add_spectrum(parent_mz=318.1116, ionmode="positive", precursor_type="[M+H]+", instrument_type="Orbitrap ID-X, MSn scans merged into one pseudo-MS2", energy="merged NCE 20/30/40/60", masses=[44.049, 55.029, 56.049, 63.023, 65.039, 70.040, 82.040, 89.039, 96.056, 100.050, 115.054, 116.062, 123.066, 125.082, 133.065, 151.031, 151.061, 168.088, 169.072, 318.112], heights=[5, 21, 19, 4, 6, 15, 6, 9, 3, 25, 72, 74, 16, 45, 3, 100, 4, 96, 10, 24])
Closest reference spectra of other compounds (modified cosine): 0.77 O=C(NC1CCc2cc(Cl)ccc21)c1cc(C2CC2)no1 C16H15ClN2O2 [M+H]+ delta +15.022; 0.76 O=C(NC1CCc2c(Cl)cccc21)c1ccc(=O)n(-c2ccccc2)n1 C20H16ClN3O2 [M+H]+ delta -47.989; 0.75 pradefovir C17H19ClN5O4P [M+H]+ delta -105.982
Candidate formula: C15H16ClN5O
Major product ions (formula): 168.088 C6H10N5O+, 151.031 C9H8Cl+, 125.082 C5H9N4+, 123.066 C5H7N4+, 116.062 C9H8+, 115.054 C9H7+, 56.049 C3H6N+, 55.029 C2H3N2+
Neutral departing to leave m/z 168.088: C9H7Cl
Functional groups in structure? urea; benzene ring; aryl chloride
SMILES: O=C(NC1CCc2c(Cl)cccc21)N1CCn2cnnc2C1
